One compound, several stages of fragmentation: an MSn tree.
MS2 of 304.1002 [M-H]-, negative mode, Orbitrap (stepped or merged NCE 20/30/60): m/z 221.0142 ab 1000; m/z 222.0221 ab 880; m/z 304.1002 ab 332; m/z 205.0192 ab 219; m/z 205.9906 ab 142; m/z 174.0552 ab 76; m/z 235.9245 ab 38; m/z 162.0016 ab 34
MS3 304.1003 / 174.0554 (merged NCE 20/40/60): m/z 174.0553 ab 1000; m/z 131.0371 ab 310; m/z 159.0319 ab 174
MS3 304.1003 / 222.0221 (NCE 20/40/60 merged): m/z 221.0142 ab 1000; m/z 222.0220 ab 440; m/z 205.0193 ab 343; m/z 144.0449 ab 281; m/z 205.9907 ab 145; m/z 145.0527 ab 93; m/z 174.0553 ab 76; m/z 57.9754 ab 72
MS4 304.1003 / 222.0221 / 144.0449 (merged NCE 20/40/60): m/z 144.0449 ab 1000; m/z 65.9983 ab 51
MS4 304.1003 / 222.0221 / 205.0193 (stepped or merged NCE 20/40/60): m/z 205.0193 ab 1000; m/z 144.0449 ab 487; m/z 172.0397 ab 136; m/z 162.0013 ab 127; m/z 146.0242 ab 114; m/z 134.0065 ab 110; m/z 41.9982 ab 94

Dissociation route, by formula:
C16H18NO3S-, minus C6H10OS gives C10H8NO2-
C16H18NO3S-, minus C6H10 gives C10H8NO3S-, minus CH2O2S gives C9H6NO-
C16H18NO3S-, minus C6H10 gives C10H8NO3S-, minus HO gives C10H7NO2S-
What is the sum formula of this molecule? C16H19NO3S. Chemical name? 3-(cyclohexylsulfinyl)-4-hydroxy-1-methyl-2(1H)-quinolinone. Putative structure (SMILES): Cn1c(=O)c([S+]([O-])C2CCCCC2)c(O)c2ccccc21.
